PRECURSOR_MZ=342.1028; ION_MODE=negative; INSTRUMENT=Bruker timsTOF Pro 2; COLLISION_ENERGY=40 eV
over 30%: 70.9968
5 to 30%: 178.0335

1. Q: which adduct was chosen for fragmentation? [M-H]-
2. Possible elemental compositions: C16H17N5O2S (-0.6 ppm), C13H18FN5O3S (-4.0 ppm), C17H18N3O3P (+4.4 ppm), C15H22ClN3O2S (-6.0 ppm), C11H14F5N5O2 (+9.6 ppm); 66 CHNOPSFCl formulas within 10 ppm
3. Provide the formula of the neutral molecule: C16H17N5O2S
4. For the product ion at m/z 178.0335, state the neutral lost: C7H8N4O
5. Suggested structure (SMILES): Cc1ccc(-c2nc(C)c(C(=O)NCc3nnc4n3CCC4)s2)o1
